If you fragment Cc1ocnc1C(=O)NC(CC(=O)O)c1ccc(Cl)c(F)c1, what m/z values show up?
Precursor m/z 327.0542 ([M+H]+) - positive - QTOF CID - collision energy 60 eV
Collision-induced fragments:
[68.013, 5][C3H2NO+]  [74.015, 4][C6H2+]  [75.023, 10][C6H3+]  [95.030, 81][C6H4F+]
[101.039, 4]  [110.025, 100]  [111.000, 19]  [113.040, 3]
[120.038, 7][C8H5F+]  [123.036, 4]  [131.007, 47][C6H5ClF+]  [135.000, 4]
[139.006, 3]  [155.007, 3][C8H5ClF+]  [159.002, 14]
CCS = 172.2
